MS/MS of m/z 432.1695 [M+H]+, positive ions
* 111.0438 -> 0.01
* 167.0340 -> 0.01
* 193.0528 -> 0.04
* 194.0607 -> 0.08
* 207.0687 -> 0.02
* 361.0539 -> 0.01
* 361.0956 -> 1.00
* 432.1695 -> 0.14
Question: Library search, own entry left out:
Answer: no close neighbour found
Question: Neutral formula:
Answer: C22H26ClN3O4
Question: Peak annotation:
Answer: 361.0956 C18H18ClN2O4+; 193.0528 C10H10ClN2+
Question: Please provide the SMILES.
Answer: O=C(COc1coc(CN2CCN(c3cccc(Cl)c3)CC2)cc1=O)N1CCCC1
Question: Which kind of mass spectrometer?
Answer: Orbitrap ID-X
Question: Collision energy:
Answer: 20% (normalized)
